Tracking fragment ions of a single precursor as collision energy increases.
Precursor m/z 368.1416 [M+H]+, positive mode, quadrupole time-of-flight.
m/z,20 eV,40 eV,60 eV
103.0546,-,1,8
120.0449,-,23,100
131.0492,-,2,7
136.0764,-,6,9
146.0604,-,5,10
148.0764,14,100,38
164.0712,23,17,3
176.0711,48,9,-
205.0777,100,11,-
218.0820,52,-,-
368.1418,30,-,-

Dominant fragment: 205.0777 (C11H10FN2O+) at low energy, 120.0449 (C7H6NO+) at high energy.
Fragments: 205.0777 C11H10FN2O+, 176.0711 C10H10NO2+, 120.0449 C7H6NO+
Formula: C20H18FN3O3
Smiles: Cc1ccc(-c2noc(CCN3C(=O)C(C)Oc4ccccc43)n2)cc1F
